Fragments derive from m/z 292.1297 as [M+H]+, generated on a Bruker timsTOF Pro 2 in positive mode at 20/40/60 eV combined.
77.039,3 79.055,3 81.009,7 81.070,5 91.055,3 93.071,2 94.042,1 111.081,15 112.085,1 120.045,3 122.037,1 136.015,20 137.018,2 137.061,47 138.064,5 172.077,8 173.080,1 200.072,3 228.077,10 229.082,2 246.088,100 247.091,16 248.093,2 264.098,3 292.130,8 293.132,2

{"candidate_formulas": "C14H17N3O4 (+1.8 ppm), C7H14F5N7 (-2.3 ppm), C12H14FN7O (-6.7 ppm), C14H20ClF2NO (+7.8 ppm), C13H20F2NO2P (+8.4 ppm); 24 CHNOPSFCl formulas within 10 ppm", "formula": "C14H17N3O4", "groups": "ester, amide, furan, pyrazole", "smiles": "c1(CC)oc(C(=O)Nc2cc(C(=O)OCC)n[nH]2)cc1C"}
